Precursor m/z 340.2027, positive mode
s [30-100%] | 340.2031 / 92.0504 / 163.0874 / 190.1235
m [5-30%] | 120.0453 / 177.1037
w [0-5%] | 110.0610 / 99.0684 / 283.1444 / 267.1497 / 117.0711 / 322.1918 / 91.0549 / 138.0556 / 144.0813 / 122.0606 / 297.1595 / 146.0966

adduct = [M+H]+
formula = C20H25N3O2
fragments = 190.1235 C12H16NO+, 163.0874 C9H11N2O+, 92.0504 C6H6N+
smiles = Cc1cccc(C(=O)N(C)CC2OCCN(C)C2c2ccccc2)n1
instrument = Bruker timsTOF Pro 2
collision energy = 20/40/60 eV combined
ccs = 179.5
